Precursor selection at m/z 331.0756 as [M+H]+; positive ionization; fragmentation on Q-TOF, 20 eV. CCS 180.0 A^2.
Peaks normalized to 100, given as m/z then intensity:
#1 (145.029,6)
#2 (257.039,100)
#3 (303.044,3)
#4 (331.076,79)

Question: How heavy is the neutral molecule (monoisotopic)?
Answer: 330.0674
Question: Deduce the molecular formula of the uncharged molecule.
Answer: C16H14N2O4S
Question: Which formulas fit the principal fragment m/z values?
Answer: 257.039 C13H9N2O2S+; 145.029 C9H5O2+
Question: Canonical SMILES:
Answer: CCOC(=O)Cc1csc(NC(=O)c2cc3ccccc3o2)n1
